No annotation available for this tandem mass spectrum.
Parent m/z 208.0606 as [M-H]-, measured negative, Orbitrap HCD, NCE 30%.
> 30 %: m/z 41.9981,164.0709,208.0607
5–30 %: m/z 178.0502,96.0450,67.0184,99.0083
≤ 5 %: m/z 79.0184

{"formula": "C10H11NO4", "smiles": "O=C(O)C1CC(=O)N(Cc2ccco2)C1"}
